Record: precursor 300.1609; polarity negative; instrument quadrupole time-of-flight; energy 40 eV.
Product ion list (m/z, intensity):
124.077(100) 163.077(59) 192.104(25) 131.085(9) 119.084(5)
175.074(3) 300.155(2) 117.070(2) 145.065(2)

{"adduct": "[M-H]-", "neutral_mass": "301.1678", "formula": "C18H23NO3", "precursor_ion": "C18H22NO3-", "fragments": "131.085 C10H11-; 124.077 C7H10NO-; 119.084 C9H11-", "smiles": "Cc1cccc(CC(CNC(=O)C2CC=CCC2)C(=O)O)c1"}
